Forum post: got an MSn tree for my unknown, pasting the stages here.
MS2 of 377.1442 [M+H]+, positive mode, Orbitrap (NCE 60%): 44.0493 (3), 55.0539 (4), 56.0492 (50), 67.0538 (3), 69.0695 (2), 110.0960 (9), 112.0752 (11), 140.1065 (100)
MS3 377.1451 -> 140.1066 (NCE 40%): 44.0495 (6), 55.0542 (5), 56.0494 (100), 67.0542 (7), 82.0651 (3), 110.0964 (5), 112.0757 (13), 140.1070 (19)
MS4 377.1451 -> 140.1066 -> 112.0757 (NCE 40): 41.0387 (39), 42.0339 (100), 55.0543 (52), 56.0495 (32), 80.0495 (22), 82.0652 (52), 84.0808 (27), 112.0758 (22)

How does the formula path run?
C18H22FN4O2S+ -(C10H8FN3OS)-> C8H14NO+ -(C2H4)-> C6H10NO+
FORMULA: C18H21FN4O2S
SMILES: O=C(NCc1ccc(F)cc1)c1nnc(CN2CCOC3(CCC3)C2)s1
